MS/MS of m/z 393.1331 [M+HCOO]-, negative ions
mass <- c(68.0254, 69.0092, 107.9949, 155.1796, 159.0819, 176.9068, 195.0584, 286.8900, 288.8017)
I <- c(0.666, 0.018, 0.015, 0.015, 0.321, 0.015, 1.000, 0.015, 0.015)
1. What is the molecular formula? C17H21ClN4O2
2. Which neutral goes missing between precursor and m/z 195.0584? C7H10N4O3
3. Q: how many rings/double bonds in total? 9
4. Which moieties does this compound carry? amide; benzene ring; aryl chloride
5. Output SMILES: O=C(CCn1ccnn1)NCC1(c2cccc(Cl)c2)CCOCC1
6. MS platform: Bruker timsTOF Pro 2
7. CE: 60 eV
8. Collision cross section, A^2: 190.6
